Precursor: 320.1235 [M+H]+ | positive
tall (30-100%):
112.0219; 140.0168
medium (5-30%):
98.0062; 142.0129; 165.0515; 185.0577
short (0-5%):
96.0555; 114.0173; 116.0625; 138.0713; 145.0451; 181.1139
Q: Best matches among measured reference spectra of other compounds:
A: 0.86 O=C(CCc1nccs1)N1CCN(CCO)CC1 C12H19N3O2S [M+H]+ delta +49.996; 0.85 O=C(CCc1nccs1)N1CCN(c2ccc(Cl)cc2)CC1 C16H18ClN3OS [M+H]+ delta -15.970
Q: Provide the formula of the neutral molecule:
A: C16H18FN3OS
Q: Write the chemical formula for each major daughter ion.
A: 140.0168 C6H6NOS+, 112.0219 C5H6NS+, 98.0062 C4H4NS+
Q: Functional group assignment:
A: amide; aniline nitrogen; benzene ring; piperazine; thiazole; aryl fluoride
Q: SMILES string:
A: O=C(CCc1nccs1)N1CCN(c2ccccc2F)CC1
Q: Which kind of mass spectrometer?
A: Bruker timsTOF Pro 2
Q: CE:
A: 40 eV
Q: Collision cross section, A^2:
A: 177.0
